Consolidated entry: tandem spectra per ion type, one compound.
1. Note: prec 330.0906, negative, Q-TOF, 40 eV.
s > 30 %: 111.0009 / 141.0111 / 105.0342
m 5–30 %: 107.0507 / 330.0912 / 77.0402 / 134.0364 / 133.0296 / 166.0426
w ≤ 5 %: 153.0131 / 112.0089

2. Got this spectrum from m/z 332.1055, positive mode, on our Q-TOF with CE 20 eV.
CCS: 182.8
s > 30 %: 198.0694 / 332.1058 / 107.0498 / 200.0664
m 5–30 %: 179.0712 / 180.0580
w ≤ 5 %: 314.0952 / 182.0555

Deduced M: 331.0979 from 330.0906 as [M-H]-; 331.0982 from 332.1055 as [M+H]+.
FORMULA	C18H18ClNO3
FRAGMENTS	from the [M+H]+ precursor, 198.0694 C10H13ClNO+, 180.0580 C10H11ClN+, 179.0712 C10H11O3+, 107.0498 C7H7O+
SMILES	O=C(Cc1ccc(O)cc1)N1CCOC(c2ccc(Cl)cc2)C1
